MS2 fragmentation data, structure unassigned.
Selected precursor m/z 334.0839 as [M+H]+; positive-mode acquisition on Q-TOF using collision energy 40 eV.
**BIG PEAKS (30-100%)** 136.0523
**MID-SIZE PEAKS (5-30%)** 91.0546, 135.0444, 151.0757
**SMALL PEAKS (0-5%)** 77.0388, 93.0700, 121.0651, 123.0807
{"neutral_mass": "333.0759", "fragments": "151.0757 C9H11O2+, 135.0444 C8H7O2+, 91.0546 C7H7+", "formula": "C13H14F3N3O2S", "groups": "methoxy; benzene ring; trifluoromethyl", "smiles": "COc1cccc(CNc2nnc(CC(F)(F)F)s2)c1OC"}
